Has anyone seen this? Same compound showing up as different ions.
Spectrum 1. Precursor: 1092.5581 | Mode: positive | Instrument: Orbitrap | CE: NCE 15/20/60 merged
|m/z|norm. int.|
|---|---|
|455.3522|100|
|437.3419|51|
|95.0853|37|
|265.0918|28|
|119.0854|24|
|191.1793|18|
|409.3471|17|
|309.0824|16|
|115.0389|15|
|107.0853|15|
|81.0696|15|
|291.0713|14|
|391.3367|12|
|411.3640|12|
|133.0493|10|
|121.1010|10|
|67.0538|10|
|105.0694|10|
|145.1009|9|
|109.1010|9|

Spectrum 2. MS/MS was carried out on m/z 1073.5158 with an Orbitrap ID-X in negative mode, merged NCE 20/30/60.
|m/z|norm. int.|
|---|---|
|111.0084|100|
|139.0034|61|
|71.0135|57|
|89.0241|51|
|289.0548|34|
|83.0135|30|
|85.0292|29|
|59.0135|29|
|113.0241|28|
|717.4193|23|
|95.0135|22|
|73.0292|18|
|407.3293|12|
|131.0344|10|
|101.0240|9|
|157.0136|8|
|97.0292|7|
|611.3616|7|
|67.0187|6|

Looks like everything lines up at 1074.5243 from 1092.5581 as [M+NH4]+; 1074.5231 from 1073.5158 as [M-H]- neutral.
{"formula": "C52H82O23", "fragments": "from the [M-H]- precursor, 111.0084 C5H3O3-, 89.0241 C3H5O3-, 85.0292 C4H5O2-, 83.0135 C4H3O2-, 71.0135 C3H3O2-", "smiles": "CC1(C)CCC2(C(=O)OC3OC(CO)C(O)C(O)C3O)C(O)CC3(C)C(=CCC4C5(C)CCC(OC6OC(C(=O)O)C(OC7OCC(O)C(O)C7O)C(OC7OCC(O)(CO)C7O)C6O)C(C)(C)C5CCC43C)C2C1"}
